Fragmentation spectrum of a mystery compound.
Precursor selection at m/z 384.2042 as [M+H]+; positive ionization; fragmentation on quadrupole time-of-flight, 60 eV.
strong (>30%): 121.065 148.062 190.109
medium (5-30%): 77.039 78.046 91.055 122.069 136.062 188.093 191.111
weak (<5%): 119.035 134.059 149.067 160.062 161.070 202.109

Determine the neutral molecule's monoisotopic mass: 383.1957. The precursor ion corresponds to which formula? C20H26N5O3+. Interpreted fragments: 190.109 C9H12N5+; 148.062 C6H6N5+; 121.065 C8H9O+. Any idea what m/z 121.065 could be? C8H9O+. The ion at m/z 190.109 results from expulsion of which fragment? C11H14O3. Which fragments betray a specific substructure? 136.062 = protonated adenine, 121.065 = methoxybenzyl, 91.055 = benzyl/tropylium, 77.039 = phenyl. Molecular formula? C20H25N5O3. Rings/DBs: 11. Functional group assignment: alcohol; methoxy; benzene ring; pyrrolidine; imidazole; pyrimidine. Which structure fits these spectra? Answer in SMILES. COc1ccc(COCC(O)Cn2cnc3c(N4CCCC4)ncnc32)cc1.
